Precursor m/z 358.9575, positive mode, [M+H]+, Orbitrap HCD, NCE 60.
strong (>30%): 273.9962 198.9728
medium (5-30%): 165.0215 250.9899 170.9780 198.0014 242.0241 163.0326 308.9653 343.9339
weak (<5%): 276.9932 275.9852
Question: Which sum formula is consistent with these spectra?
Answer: C14H9Cl3N2OS
Question: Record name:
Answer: Triclabendazole
Question: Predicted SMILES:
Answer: CSc1nc2cc(Oc3cccc(Cl)c3Cl)c(Cl)cc2[nH]1
